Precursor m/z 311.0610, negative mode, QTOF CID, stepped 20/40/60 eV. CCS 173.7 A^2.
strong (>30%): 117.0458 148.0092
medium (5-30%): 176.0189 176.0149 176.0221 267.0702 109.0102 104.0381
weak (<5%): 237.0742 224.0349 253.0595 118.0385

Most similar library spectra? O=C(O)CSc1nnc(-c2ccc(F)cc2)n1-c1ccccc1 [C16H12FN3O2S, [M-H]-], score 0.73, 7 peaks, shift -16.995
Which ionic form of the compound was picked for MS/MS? [M-H]-
Anyone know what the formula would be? C15H12N4O2S
Determine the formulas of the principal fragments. 267.0702 C14H11N4S-
double_bond_equivalents: 12
Identify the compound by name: 2-{[4-phenyl-5-(pyridin-4-yl)-4H-1,2,4-triazol-3-yl]sulfanyl}acetic acid
Give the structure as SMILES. O=C(O)CSc1nnc(-c2ccncc2)n1-c1ccccc1
